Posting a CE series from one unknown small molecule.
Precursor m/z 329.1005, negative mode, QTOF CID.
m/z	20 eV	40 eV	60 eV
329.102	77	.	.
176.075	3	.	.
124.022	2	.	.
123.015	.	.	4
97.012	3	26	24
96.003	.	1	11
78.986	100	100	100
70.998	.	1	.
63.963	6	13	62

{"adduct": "[M-H]-", "fragments": "97.012 C5H5S-, 96.003 C5H4S-, 78.986 CH3O2S-, 63.963 O2S-", "formula": "C14H22N2O3S2", "name": "4-methanesulfonyl-N-[(3-methylthiophen-2-yl)methyl]azepane-1-carboxamide", "smiles": "Cc1ccsc1CNC(=O)N1CCCC(S(C)(=O)=O)CC1"}
